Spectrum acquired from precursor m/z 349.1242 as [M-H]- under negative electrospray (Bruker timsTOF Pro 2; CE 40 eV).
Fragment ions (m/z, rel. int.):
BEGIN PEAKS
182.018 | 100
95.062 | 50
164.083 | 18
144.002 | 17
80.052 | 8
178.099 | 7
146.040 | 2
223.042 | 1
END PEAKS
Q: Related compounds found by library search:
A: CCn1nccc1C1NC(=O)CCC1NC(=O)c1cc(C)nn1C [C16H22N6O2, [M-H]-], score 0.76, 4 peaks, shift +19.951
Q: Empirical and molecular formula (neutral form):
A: C17H20ClFN4O
Q: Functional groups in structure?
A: amide; aniline nitrogen; benzene ring; piperazine; pyrazole; aryl fluoride; aryl chloride
Q: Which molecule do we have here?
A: 4-(4-chloro-3-fluorophenyl)-1-(4,5-dimethyl-1H-pyrazole-3-carbonyl)-2-methylpiperazine
Q: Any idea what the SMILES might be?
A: Cc1[nH]nc(C(=O)N2CCN(c3ccc(Cl)c(F)c3)CC2C)c1C
